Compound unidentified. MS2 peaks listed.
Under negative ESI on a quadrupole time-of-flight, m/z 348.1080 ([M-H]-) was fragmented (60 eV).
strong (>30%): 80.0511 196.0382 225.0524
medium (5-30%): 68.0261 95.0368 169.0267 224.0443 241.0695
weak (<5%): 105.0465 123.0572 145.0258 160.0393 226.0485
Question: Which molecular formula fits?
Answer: C16H14F3N5O
Question: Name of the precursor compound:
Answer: 2-methyl-N-[(4H-1,2,4-triazol-3-yl)[3-(trifluoromethyl)phenyl]methyl]-1H-pyrrole-3-carboxamide
Question: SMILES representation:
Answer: Cc1[nH]ccc1C(=O)NC(c1cccc(C(F)(F)F)c1)c1nnc[nH]1
